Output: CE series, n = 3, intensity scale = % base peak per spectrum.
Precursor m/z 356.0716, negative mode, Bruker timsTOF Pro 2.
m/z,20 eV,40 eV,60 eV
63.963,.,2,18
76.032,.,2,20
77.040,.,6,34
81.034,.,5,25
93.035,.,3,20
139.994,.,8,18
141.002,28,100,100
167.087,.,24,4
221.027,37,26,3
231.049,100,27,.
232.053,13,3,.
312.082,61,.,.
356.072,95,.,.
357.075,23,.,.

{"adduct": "[M-H]-", "fragments": "312.082 C16H14N3O2S-, 141.002 C6H5O2S-, 139.994 C4H2N3OS-, 93.035 C6H5O-, 77.040 C6H5-, 76.032 C6H4-, 63.963 O2S-", "formula": "C17H15N3O4S", "smiles": "O=C(O)c1ccc(S(=O)(=O)Nc2cnn(Cc3ccccc3)c2)cc1"}
